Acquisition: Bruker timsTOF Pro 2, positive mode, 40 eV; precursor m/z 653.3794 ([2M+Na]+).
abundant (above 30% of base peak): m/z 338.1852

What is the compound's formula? C18H25N3O2
